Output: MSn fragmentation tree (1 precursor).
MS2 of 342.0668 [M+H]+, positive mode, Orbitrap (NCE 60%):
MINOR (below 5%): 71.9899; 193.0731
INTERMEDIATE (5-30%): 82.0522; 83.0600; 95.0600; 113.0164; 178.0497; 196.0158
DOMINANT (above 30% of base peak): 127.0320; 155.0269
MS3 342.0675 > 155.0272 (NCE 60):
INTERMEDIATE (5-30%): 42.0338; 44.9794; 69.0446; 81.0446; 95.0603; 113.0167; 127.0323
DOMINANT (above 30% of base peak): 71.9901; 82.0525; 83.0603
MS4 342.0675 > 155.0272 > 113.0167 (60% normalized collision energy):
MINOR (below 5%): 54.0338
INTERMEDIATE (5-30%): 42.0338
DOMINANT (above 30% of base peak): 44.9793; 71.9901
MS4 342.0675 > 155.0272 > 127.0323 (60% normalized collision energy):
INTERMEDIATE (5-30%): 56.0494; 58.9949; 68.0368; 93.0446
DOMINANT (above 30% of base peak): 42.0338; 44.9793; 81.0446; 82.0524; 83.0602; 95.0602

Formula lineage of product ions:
C14H17ClN3O3S+ -(C8H10ClNO2)-> C6H7N2OS+ -(C2H2O)-> C4H5N2S+
C14H17ClN3O3S+ -(C8H10ClNO2)-> C6H7N2OS+ -(CO)-> C5H7N2S+
{"formula": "C14H16ClN3O3S", "smiles": "COc1cc(OC)c(NC(=O)CSc2nccn2C)cc1Cl"}
